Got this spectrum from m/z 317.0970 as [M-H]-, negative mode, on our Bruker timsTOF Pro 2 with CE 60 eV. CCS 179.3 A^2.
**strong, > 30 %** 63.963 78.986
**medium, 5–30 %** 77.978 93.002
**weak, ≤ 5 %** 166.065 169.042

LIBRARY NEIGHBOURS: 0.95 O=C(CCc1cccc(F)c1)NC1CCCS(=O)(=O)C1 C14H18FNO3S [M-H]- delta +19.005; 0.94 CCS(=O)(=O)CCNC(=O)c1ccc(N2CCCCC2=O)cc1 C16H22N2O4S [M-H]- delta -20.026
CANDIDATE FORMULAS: C14H12F2N6O (+0.7 ppm), C16H18N2O3S (+1.5 ppm), C10H24Cl2N4OS (-1.6 ppm), C12H17F2N4O2P (-4.5 ppm); 64 CHNOPSFCl formulas within 10 ppm
FORMULA: C16H18N2O3S
FRAGMENTS: 93.002 C2H5O2S-, 78.986 CH3O2S-, 77.978 CH2O2S-, 63.963 O2S-
SMILES: CS(=O)(=O)CCNC(=O)c1cc(C2CC2)nc2ccccc12
